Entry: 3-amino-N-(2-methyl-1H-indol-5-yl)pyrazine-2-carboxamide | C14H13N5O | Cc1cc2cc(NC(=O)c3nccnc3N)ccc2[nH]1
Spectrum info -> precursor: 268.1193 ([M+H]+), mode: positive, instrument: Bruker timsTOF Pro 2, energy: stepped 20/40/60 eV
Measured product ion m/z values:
W <5%: 128.050 [C9H6N+], 157.076 [C10H9N2+], 210.066, 233.082 [C14H9N4+]
M 5-30%: 67.030, 77.039 [C6H5+], 103.055, 122.035 [C5H4N3O+], 132.069 [C8H8N2+], 145.077 [C9H9N2+], 146.084 [C9H10N2+], 147.091 [C9H11N2+], 173.071 [C10H9N2O+], 239.093 [C13H11N4O+], 252.102 [C14H12N4O+]
S >30%: 94.040 [C4H4N3+], 130.065 [C9H8N+], 250.109 [C14H12N5+], 268.120 [C14H14N5O+]
Collision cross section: 170.1
